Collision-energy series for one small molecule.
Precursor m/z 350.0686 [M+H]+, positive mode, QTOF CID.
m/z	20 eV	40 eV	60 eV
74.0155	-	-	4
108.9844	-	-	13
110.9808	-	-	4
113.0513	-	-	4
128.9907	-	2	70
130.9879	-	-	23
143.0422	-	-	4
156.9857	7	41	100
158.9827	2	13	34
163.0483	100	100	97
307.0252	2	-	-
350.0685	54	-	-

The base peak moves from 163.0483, C6H6F3N2+, at the lowest energy to 156.9857, C7H3ClFO+, at the highest.
1. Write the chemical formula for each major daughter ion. 163.0483 C6H6F3N2+, 156.9857 C7H3ClFO+, 128.9907 C6H3ClF+, 108.9844 C6H2Cl+
2. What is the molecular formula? C14H12ClF4N3O
3. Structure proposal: CN(Cc1nccn1CC(F)(F)F)C(=O)c1ccc(Cl)cc1F
4. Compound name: 4-chloro-2-fluoro-N-methyl-N-{[1-(2,2,2-trifluoroethyl)-1H-imidazol-2-yl]methyl}benzamide
